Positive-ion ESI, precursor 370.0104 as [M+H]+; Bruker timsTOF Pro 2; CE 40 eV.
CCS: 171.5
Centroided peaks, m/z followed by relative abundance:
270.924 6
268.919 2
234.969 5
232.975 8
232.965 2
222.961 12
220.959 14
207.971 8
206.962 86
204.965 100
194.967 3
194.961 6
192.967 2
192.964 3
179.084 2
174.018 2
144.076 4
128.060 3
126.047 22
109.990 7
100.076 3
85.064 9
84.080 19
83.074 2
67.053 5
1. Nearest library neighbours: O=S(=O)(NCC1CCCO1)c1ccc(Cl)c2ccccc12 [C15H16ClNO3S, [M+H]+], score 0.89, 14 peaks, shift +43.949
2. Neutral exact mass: 369.0034
3. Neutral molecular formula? C15H16BrNO3S
4. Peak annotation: 204.965 C10H6Br+; 126.047 C10H6+; 85.064 C5H9O+; 84.080 C5H10N+; 67.053 C5H7+
5. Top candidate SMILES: O=S(=O)(NCC1CCCO1)c1ccc(Br)c2ccccc12
